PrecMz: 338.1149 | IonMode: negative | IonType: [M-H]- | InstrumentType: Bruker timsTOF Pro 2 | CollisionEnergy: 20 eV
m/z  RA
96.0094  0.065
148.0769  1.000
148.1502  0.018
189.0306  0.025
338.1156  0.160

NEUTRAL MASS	339.1219
FORMULA	C18H17N3O4
FRAGMENTS	148.0769 C9H10NO-
SMILES	O=C(CCc1nc(-c2ccoc2)no1)N1CCCc2cccc(O)c21
NAME	3-[3-(furan-3-yl)-1,2,4-oxadiazol-5-yl]-1-(8-hydroxy-1,2,3,4-tetrahydroquinolin-1-yl)propan-1-one
